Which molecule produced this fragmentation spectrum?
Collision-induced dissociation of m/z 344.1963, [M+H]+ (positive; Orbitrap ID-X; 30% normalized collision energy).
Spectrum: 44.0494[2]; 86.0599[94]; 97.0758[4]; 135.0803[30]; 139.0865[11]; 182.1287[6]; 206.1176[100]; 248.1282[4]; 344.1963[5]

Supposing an [M+H]+ ion, M works out to 344.1963 - 1.0073 = 343.1890 Da.
Even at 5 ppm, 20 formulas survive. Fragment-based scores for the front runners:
C14H26ClN7O +0.8 ppm, 100%
C13H26N7O2P +1.4 ppm, 100%
C19H25N3O3 -1.7 ppm, 100%
C12H25N9OS -3.7 ppm, 100%
Equal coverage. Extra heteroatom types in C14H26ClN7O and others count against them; C19H25N3O3 stands (-1.7 ppm, RDBE 9).
Annotated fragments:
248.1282 C14H18NO3+, loss of C5H8N2
206.1176 C12H16NO2+, loss of C7H10N2O
182.1287 C9H16N3O+, loss of C10H10O2
139.0865 C7H11N2O+, loss of C12H15NO2
135.0803 C9H11O+, loss of C10H15N3O2
97.0758 C5H9N2+, loss of C14H17NO3
86.0599 C4H8NO+, loss of C15H18N2O2
Fragment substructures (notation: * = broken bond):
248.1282 *C1COCCN1C(=O)Cc1ccc(C)c(OC)c1
206.1176 *CCN(*)C(=O)Cc1ccc(C)c(OC)c1
182.1287 *N1CCOCC1c1c(C)n[nH]c1C
139.0865 *OCC(*)c1c(C)n[nH]c1C
All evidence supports C19H25N3O3 with the connectivity COc1cc(CC(=O)N2CCOCC2c2c(C)n[nH]c2C)ccc1C.
